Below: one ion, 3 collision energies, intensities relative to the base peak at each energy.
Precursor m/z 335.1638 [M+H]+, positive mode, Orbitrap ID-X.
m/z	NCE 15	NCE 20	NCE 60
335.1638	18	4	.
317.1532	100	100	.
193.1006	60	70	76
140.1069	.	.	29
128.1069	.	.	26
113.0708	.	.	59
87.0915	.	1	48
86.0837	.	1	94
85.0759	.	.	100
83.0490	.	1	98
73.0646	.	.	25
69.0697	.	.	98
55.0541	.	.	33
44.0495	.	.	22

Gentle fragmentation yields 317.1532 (C14H25N2O4S+) as the main ion, while stronger fragmentation makes 85.0759 (C4H9N2+) the main ion.
Write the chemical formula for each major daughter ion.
317.1532 C14H25N2O4S+, 193.1006 C7H17N2O2S+, 140.1069 C8H14NO+, 128.1069 C7H14NO+, 113.0708 C5H9N2O+, 87.0915 C4H11N2+, 86.0837 C4H10N2+, 85.0759 C4H9N2+
Determine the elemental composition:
C14H26N2O5S
Output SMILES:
CCCS(=O)(=O)N1CCN(C(=O)CC(C)(C)CC(=O)O)CC1
